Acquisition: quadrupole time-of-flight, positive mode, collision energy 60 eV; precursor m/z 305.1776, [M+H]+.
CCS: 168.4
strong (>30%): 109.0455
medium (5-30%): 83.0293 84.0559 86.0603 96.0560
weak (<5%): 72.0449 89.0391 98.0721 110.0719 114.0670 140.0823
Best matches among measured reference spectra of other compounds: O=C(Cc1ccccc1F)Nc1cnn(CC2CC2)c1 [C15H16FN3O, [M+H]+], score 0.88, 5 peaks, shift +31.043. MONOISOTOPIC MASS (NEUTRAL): 304.1699. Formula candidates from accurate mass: C16H21FN4O (+1.3 ppm), C11H24N6O2S (+7.2 ppm), C18H24O4 (+9.4 ppm); 18 CHNOPSFCl formulas within 10 ppm. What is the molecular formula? C16H21FN4O. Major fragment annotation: 109.0455 C7H6F+, 98.0721 C4H8N3+, 96.0560 C4H6N3+, 86.0603 C4H8NO+, 84.0559 C3H6N3+. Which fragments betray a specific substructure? 109.0455 = fluorobenzyl. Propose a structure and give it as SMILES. C1CN(C(CC)c2ccc(F)cc2)CC(c2nncn2C)O1. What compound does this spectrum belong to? 4-[1-(4-fluorophenyl)propyl]-2-(4-methyl-4H-1,2,4-triazol-3-yl)morpholine.
